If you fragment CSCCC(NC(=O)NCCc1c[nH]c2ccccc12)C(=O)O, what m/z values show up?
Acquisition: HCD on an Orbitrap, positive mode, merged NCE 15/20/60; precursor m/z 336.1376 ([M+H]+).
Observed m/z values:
56.0492 320 C3H6N+
61.0104 189 C2H5S+
87.0259 50 C4H7S+
102.0546 41 C4H8NO2+
104.0525 122 C4H10NS+
133.0315 133 C5H9O2S+
144.0803 286 C10H10N+
150.0582 999 C5H12NO2S+
187.0866 251 C11H11N2O+
336.1382 24 C16H22N3O3S+
